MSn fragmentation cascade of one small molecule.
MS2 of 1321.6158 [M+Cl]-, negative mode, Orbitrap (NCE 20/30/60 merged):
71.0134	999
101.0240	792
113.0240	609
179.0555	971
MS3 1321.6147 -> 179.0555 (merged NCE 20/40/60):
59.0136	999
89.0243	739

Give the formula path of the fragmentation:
C60H102ClO29- -(C54H91ClO23)-> C6H11O6-
Molecular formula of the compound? C60H102O29
Compound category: Steroidal glycosides
NP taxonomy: Terpenoids / Triterpenoids
SMILES: CC(CCC(OC1OC(COC2OC(CO)C(O)C(O)C2O)C(O)C(O)C1OC1OC(CO)C(O)C(O)C1O)C(C)(C)O)C1CCC2(C)C3CC=C4C(CCC(OC5OC(COC6OC(CO)C(O)C(O)C6O)C(O)C(O)C5O)C4(C)C)C3(C)C(O)CC12C
So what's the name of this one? Mogroside V
Biological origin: Siraitia grosvenorii, Siraitia siamensis
